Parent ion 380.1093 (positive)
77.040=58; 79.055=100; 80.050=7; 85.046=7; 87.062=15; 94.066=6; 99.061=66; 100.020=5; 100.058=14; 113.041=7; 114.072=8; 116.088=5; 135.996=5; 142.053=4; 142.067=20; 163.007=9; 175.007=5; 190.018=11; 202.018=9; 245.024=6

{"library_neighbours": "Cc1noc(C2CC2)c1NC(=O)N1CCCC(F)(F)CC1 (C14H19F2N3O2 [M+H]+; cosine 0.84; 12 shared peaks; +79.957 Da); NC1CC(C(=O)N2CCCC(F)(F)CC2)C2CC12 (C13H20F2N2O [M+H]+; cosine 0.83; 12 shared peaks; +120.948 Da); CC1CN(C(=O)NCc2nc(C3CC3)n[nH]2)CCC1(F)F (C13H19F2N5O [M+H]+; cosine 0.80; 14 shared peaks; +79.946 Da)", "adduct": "[M+H]+", "candidate_formulas": "C17H16ClF2N5O (+2.3 ppm), C18H22NO4PS (+3.4 ppm), C15H20F2NO6P (+6.3 ppm), C14H20ClF2N5OS (-6.6 ppm); 134 CHNOPSFCl formulas within 10 ppm", "formula": "C17H16ClF2N5O", "fragments": "245.024 C11H6ClN4O+, 142.067 C7H9FNO+, 114.072 C6H9FN+, 100.058 C5H7FN+, 100.020 C4H3FNO+, 99.061 C6H8F+, 87.062 C5H8F+, 85.046 C5H6F+", "smiles": "N#Cc1cc(Cl)ccc1-n1ccc(NC(=O)N2CCCC(F)(F)CC2)n1", "instrument": "Bruker timsTOF Pro 2", "collision_energy": "60 eV", "ccs": "188.6"}
